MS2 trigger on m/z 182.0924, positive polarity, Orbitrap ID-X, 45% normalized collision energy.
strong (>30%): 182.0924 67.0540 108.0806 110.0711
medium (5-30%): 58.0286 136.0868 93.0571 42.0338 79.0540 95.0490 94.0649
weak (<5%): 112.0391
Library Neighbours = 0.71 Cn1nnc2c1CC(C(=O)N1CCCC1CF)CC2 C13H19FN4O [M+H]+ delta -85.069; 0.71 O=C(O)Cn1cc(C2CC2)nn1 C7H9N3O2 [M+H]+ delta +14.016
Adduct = [M+H]+
Candidate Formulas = C8H11N3O2 (0.0 ppm)
Formula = C8H11N3O2
Rdbe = 5
Groups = carboxylic acid
Smiles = Cn1nnc2c1CC(C(=O)O)CC2
